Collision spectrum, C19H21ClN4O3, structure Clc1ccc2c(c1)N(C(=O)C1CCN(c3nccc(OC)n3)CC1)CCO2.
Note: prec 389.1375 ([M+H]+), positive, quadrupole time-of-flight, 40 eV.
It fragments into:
#m/z,intensité [%],attribution
109.0406,7.5,
138.0673,74.3,
164.0828,24.8,
176.0832,3.4,
190.0982,6.0,C10H12N3O+
191.1057,5.4,
192.1141,100.0,
202.0982,5.2,C11H12N3O+
220.1089,49.2,C11H14N3O2+
264.0787,2.1,C14H15ClNO2+
CCS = 192.6
